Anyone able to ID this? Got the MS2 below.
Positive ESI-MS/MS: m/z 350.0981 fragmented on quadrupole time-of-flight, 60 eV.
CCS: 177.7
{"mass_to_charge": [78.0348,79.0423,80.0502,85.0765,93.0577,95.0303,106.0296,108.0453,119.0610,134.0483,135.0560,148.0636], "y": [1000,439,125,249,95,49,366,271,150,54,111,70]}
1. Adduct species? [M+H]+
2. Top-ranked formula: C16H16FN3O3S
3. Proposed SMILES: O=C(c1cccnc1)N1CCN(S(=O)(=O)c2ccc(F)cc2)CC1
